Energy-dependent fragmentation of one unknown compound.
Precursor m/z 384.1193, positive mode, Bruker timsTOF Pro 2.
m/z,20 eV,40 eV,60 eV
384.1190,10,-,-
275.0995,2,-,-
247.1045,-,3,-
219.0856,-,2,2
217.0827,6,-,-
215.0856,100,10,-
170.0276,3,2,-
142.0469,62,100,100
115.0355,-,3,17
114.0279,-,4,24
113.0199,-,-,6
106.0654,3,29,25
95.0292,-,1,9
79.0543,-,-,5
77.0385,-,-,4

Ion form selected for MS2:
[M+H]+
Give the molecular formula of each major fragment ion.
142.0469 C7H6F2N+; 115.0355 C6H5F2+; 106.0654 C7H8N+
Formula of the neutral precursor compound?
C17H19F2N3O3S
What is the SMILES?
Cc1ccc(NC(=O)CNc2cc(F)cc(F)c2)cc1S(=O)(=O)N(C)C
Identified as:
2-[(3,5-difluorophenyl)amino]-N-[3-(dimethylsulfamoyl)-4-methylphenyl]acetamide
